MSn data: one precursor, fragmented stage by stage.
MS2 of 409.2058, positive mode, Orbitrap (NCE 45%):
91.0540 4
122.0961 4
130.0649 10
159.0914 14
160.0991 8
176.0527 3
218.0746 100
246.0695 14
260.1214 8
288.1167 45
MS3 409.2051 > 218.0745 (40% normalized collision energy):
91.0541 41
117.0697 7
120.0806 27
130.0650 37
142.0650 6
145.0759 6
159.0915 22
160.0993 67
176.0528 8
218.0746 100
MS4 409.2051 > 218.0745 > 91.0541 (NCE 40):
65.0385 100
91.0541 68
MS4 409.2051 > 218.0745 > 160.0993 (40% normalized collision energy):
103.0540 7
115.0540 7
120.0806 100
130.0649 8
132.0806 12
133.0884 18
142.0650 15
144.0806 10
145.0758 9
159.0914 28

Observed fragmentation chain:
C23H29N4OS+ -(C12H17NO)-> C11H12N3S+ -(C4H5N3S)-> C7H7+
- Identify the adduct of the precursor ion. [M+H]+
- Elemental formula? C23H28N4OS
- Enter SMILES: c1(SCC(=O)Nc2c(C)cccc2C)nnc(CCc2ccccc2)n1CCC
